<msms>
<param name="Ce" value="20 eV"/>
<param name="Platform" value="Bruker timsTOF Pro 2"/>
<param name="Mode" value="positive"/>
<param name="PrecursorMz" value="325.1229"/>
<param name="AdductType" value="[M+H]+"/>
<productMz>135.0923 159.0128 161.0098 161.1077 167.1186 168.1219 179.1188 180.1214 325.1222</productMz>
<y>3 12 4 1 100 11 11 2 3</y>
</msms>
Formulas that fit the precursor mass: C7H20Cl2F2N8 (+0.1 ppm), C15H18ClFN4O (+0.9 ppm), C13H22FO6P (+5.6 ppm), C10H18F2N6O2S (-7.3 ppm); 60 CHNOPSFCl formulas within 10 ppm. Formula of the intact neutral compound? C15H18ClFN4O. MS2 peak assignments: 179.1188 C10H15N2O+; 167.1186 C9H15N2O+; 159.0128 C6H5ClFN2+. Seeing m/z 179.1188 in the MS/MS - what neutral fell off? C5H4ClFN2. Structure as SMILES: Cn1cc(C2OCCCC2CNc2ncc(Cl)cc2F)cn1.
